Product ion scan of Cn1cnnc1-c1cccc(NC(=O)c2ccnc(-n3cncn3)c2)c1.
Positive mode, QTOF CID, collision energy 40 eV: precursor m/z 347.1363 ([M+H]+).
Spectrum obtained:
TALL [over 30%]: 320.126,305.115,201.078 [C10H9N4O+]. MEDIUM [5 to 30%]: 347.137 [C17H15N8O+],292.120,264.089 [C14H10N5O+],222.067,176.083,174.090,160.051,132.056. SHORT [up to 5%]: 262.074 [C14H8N5O+],251.094,220.061,158.072 [C9H8N3+],147.080,146.036,120.056,105.045 [C6H5N2+].
